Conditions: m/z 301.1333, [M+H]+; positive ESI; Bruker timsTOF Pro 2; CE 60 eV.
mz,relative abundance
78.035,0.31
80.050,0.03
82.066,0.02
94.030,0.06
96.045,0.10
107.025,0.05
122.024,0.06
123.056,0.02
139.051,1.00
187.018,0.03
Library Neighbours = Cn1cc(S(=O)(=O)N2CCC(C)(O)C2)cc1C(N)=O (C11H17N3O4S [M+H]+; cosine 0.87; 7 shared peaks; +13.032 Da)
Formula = C12H20N4O3S
Fragments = 107.025 C5H3N2O+, 94.030 C5H4NO+, 78.035 C5H4N+
Smiles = CNC1CCCN(S(=O)(=O)c2cc(C(N)=O)n(C)c2)C1
Name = 1-methyl-4-{[3-(methylamino)piperidin-1-yl]sulfonyl}-1H-pyrrole-2-carboxamide
